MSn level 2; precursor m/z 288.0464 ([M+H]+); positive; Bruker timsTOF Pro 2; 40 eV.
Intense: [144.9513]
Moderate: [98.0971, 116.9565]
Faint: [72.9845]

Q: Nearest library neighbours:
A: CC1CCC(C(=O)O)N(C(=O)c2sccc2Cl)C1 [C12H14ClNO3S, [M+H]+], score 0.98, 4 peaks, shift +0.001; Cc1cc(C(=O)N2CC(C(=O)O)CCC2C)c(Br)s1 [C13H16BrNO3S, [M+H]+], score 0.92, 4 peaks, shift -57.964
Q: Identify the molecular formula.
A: C12H14ClNO3S
Q: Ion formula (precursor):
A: C12H15ClNO3S+
Q: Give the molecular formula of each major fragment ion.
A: 144.9513 C5H2ClOS+, 116.9565 C4H2ClS+, 98.0971 C6H12N+
Q: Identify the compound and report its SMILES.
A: C1CCN(C(=O)c2ccc(Cl)s2)C(C(=O)O)C1C
